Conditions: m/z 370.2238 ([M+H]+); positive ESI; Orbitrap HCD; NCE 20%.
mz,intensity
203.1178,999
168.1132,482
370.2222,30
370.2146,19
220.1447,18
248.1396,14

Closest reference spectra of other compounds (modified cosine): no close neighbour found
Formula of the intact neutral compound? C20H27N5O2
What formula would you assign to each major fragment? 203.1178 C12H15N2O+; 168.1132 C8H14N3O+
Detected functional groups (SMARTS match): aniline nitrogen; urea; benzene ring; piperidine; pyrrolidine
Propose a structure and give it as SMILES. Cc1noc(C2CCCN(C(=O)NCC3CCN(c4ccccc4)C3)C2)n1
